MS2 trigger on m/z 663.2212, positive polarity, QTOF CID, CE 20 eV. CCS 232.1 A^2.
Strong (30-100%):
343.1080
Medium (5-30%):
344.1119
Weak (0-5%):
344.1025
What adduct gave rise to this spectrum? [2M+Na]+
Neutral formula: C16H17FN2O4
Unsaturation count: 9
